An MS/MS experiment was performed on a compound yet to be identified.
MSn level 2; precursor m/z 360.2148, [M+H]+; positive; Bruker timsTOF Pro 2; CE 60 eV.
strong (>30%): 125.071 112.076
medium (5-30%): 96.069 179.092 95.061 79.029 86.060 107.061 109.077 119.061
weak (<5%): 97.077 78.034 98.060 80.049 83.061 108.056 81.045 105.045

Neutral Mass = 359.2070
Precursor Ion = C17H26N7O2+
Fragments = 125.071 C6H9N2O+; 112.076 C6H10NO+; 96.069 C5H8N2+
Formula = C17H25N7O2
Groups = amide; tertiary amine; aniline nitrogen; morpholine; pyrazole
Name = N-ethyl-6-({[(2S,3S)-4-methyl-3-(1-methyl-1H-pyrazol-5-yl)morpholin-2-yl]methyl}amino)pyridazine-3-carboxamide
Smiles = c1cc(NCC2OCCN(C)C2c2ccnn2C)nnc1C(=O)NCC
